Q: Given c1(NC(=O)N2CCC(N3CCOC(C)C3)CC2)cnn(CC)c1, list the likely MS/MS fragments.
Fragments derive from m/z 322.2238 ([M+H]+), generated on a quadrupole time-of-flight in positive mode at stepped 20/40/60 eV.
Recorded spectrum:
84.0815:22[C5H10N+] 100.0763:2[C5H10NO+] 102.0923:3[C5H12NO+] 110.0355:5[C4H4N3O+] 112.0763:3[C6H10NO+] 138.0672:24[C6H8N3O+] 140.1081:31[C8H14NO+] 183.1140:37[C9H15N2O2+] 185.1659:21[C10H21N2O+] 211.1451:62[C11H19N2O2+] 221.1406:14[C11H17N4O+] 322.2240:100[C16H28N5O2+]
CCS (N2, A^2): 175.9
